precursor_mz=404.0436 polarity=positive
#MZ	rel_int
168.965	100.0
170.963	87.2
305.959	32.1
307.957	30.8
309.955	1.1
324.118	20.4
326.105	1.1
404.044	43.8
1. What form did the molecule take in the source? [M+H]+
2. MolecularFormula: C18H18BrN3OS
3. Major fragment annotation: 324.118 C18H18N3OS+, 305.959 C13H9BrNOS+, 168.965 C7H6Br+
4. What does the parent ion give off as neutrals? BrH (hydrogen bromide) to 324.118
5. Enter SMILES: c1(Br)ccc(CSc2ncccc2C(=O)NCC(C)(C)C#N)cc1
6. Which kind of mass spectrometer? Bruker timsTOF Pro 2
7. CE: 20 eV
8. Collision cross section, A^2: 188.9
